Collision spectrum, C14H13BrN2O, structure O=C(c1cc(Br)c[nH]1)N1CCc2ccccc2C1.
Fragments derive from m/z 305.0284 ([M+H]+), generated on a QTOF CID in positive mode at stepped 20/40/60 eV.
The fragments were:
Masse 105.070 Int. 0.41 C8H9+
Masse 115.055 Int. 0.38 C9H7+
Masse 117.070 Int. 0.23 C9H9+
Masse 134.097 Int. 1.00 C9H12N+
Masse 142.066 Int. 0.64 C10H8N+
Masse 160.076 Int. 0.57 C10H10NO+
Masse 171.940 Int. 0.20 C5H3BrNO+
Masse 305.029 Int. 0.29 C14H14BrN2O+
Ion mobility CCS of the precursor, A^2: 162.5
